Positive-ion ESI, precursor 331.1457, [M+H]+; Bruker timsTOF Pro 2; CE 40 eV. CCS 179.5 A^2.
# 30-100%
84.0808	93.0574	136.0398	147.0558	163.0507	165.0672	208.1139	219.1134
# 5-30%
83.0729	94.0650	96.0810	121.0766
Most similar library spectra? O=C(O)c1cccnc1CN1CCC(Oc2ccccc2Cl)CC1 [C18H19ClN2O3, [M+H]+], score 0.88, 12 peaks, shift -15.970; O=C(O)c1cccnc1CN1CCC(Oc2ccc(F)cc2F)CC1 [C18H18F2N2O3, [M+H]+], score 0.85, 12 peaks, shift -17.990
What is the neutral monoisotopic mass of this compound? 330.1380
Formula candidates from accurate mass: C18H19FN2O3 (+1.4 ppm), C14H18N8S (+2.8 ppm), C13H19F5N2O2 (+5.3 ppm), C18H22N2O2S (-5.4 ppm), C14H25ClF2O4 (-7.6 ppm); 57 CHNOPSFCl formulas within 10 ppm
Top-ranked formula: C18H19FN2O3
Top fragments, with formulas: 208.1139 C12H15FNO+; 136.0398 C7H6NO2+; 84.0808 C5H10N+
Structure, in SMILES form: C1CC(Oc2ccc(F)cc2)CCN1Cc1ncccc1C(=O)O
Identified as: 2-{[4-(4-fluorophenoxy)piperidin-1-yl]methyl}pyridine-3-carboxylic acid
